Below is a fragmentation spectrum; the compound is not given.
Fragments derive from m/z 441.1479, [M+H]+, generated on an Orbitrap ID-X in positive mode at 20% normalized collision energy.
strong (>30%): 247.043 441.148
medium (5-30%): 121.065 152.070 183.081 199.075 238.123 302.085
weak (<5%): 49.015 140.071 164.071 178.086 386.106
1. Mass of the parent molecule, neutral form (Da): 440.1406
2. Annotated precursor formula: C23H25N2O5S+
3. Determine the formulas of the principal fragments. 302.085 C16H16NO3S+, 247.043 C13H11O3S+, 183.081 C13H11O+, 178.086 C10H12NO2+, 152.070 C8H10NO2+
4. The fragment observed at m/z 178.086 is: C10H12NO2+
5. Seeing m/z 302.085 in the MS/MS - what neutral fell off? C7H9NO2
6. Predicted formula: C23H24N2O5S
7. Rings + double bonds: 13
8. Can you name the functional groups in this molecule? methoxy; sulfonamide; benzene ring; pyridine
9. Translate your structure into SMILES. c1cc(-c2ccc(S(=O)(=O)N3CC(Oc4cc(C)n(C)c(=O)c4)C3)cc2)ccc1OC
